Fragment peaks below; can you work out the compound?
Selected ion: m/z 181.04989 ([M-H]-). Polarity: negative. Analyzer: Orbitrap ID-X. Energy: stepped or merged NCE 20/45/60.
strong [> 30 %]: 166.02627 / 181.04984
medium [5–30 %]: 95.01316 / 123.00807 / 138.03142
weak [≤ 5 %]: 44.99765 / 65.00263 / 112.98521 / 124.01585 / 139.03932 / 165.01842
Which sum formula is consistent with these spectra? C9H10O4. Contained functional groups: ketone; phenol; methoxy; benzene ring. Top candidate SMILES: COc1cc(O)cc(O)c1C(C)=O. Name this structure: 1-(2,4-Dihydroxy-6-methoxyphenyl)ethan-1-one.
